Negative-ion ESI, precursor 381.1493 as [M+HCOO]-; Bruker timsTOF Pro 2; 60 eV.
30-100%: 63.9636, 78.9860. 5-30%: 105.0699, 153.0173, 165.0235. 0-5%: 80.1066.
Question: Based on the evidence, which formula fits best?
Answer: C17H24N2O3S
Question: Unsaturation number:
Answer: 7
Question: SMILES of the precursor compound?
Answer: CC1CCC(NC(=O)N2CCC(S(C)(=O)=O)C2)c2ccccc21
